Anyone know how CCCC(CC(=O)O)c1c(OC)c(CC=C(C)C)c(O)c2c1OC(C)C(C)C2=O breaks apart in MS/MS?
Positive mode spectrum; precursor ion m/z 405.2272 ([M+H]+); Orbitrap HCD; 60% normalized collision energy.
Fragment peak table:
MZ | I | label
65.0385 | 12 | C5H5+
69.0698 | 6 | C5H9+
93.0334 | 16 | 
123.0439 | 19 | 
163.0390 | 9 | 
179.0340 | 30 | 
181.0497 | 10 | 
191.0338 | 100 | 
195.0289 | 7 | 
205.0496 | 7 | 
209.0446 | 20 | 
233.0808 | 82 | C13H13O4+
235.0964 | 13 | C13H15O4+
247.0964 | 28 | C14H15O4+
251.0911 | 18 | C13H15O5+
289.1433 | 7 | C17H21O4+
